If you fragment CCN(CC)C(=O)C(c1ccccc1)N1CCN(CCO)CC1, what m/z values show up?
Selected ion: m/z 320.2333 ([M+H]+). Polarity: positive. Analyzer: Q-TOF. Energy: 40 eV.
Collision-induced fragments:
BIG PEAKS | 91.055; 162.128; 219.150
MID-SIZE PEAKS | 99.092; 100.076; 128.095; 134.097; 146.097
